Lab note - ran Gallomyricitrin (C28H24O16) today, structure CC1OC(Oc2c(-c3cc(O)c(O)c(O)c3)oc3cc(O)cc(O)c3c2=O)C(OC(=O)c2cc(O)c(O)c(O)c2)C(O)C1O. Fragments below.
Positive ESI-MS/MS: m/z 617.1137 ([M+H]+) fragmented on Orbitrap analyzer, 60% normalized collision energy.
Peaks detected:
79.018 3 C5H3O+
83.049 2 C5H7O+
111.044 2 C6H7O2+
125.023 2 C6H5O3+
143.034 6 C6H7O4+
153.018 100 C7H5O4+
179.034 2 C9H7O4+
